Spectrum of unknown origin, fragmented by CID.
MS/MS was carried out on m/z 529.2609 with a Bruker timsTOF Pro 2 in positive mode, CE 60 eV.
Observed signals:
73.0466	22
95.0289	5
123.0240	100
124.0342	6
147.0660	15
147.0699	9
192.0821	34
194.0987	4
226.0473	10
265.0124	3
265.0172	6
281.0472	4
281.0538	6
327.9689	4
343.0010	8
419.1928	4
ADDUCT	[2M+H]+
FORMULA	C14H17FN2O2
SMILES	CN(C)C(=O)C1CCCN1C(=O)c1cccc(F)c1
